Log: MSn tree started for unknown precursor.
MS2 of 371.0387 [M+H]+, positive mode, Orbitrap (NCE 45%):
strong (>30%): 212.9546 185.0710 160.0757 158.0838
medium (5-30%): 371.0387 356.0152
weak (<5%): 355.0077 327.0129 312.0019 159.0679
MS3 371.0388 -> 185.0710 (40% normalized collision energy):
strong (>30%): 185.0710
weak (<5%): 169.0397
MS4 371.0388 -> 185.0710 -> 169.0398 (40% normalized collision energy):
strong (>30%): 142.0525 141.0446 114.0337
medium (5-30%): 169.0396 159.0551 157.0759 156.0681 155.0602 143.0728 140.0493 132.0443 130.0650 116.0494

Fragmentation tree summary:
C18H16BrN2O2+ -(C7H7BrO)-> C11H9N2O+ -(CH4)-> C10H5N2O+
1. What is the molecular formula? C18H15BrN2O2
2. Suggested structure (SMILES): c1c(Br)ccc(OC)c1C(=O)Nc1cccc2nc(C)ccc12
3. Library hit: 5-bromo-2-methoxy-N-(2-methylquinolin-5-yl)benzamide
